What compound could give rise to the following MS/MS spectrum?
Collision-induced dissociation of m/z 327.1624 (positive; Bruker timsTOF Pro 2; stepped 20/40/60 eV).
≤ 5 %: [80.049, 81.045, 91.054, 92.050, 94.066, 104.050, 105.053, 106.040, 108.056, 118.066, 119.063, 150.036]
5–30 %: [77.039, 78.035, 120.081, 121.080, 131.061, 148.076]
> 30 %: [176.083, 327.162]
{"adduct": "[M+H]+", "formula": "C18H19FN4O", "groups": "amide, aniline nitrogen, benzene ring, pyrrolidine, aryl fluoride", "smiles": "O=C(c1ccc(N2CCCC2)nn1)N1CCCc2ccc(F)cc21"}
